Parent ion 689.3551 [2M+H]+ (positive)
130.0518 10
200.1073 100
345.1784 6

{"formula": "C19H24N2O4", "rdbe": "9", "smiles": "CC(C)Cn1cc(C(=O)N2CCOC(CC(=O)O)C2)c2ccccc21", "instrument": "Bruker timsTOF Pro 2", "collision_energy": "60 eV", "ccs": "251.7"}
